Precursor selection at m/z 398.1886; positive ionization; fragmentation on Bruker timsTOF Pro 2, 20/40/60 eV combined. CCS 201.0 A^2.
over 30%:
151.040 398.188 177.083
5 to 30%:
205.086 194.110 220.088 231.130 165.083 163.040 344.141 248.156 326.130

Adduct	[M+H]+
Formula	C22H24FN3O3
Groups	amide; methoxy; benzene ring; imidazole; aryl fluoride
Smiles	COc1ccc(C(=O)NCCc2nc3cc(F)ccc3n2C)c(OCC2CC2)c1
